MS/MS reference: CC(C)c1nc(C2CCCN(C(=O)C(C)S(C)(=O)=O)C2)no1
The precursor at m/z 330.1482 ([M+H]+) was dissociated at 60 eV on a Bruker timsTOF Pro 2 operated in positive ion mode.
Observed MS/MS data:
126.1032 <100> "C6H12N3+"; 96.0560 <32>; 109.0766 <23> "C6H9N2+"; 83.0728 <19> "C5H9N+"; 124.0873 <18> "C6H10N3+"; 82.0652 <18> "C5H8N+"; 107.0608 <15> "C6H7N2+"; 68.0496 <13> "C4H6N+"
123.0557 <11> "C6H7N2O+"; 80.0494 <10> "C5H6N+"; 97.0402 <9> "C4H5N2O+"; 95.0608 <9> "C5H7N2+"
Collision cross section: 167.1
